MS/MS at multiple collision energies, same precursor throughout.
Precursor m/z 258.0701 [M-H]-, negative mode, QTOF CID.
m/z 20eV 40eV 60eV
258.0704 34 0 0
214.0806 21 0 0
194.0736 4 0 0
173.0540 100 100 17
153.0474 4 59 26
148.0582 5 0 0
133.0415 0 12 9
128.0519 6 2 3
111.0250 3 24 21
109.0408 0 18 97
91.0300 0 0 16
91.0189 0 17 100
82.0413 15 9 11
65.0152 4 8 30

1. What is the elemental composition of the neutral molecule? C10H11F2N3O3
2. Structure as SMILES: O=C(CC1CC(F)(F)C1)Nc1cc(C(=O)O)[nH]n1
3. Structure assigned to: 3-[2-(3,3-difluorocyclobutyl)acetamido]-1H-pyrazole-5-carboxylic acid
